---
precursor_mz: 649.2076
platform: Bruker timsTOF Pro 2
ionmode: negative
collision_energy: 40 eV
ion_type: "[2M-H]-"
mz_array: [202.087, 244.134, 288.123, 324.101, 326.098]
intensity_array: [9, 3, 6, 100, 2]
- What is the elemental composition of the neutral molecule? C16H20ClNO4
- SMILES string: CCC(NC(=O)C1(c2ccccc2Cl)CCOCC1)C(=O)O
- Common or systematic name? 2-{[4-(2-chlorophenyl)oxan-4-yl]formamido}butanoic acid
